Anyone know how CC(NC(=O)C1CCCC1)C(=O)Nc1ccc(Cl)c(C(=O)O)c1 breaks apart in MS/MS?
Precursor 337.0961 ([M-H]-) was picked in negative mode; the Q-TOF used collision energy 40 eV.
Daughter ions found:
90.035,0.344(C6H4N-) 111.057,0.022(C5H7N2O-) 126.011,0.055(C6H5ClN-) 161.072,0.693(C9H9N2O-) 166.087,0.321(C9H12NO2-) 197.049,0.029(C9H10ClN2O-) 257.129,1.000(C15H17N2O2-).
